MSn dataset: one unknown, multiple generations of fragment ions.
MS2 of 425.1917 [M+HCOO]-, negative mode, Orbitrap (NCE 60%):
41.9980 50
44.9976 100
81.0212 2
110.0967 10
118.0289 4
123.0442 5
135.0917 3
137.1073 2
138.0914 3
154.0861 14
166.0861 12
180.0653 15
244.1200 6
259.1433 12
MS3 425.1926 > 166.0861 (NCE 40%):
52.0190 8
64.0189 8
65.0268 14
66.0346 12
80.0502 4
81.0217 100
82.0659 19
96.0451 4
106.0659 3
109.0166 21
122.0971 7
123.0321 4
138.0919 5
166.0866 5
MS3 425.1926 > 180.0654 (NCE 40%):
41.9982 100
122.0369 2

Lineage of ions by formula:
C20H29N2O8- -(C11H17NO6)-> C9H12NO2-
C20H29N2O8- -(C11H19NO5)-> C9H10NO3-
{"formula": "C19H28N2O6", "smiles": "COC(=O)C(CC(C)C)NC(=O)CCNC(=O)c1ccc(OC)c(OC)c1"}
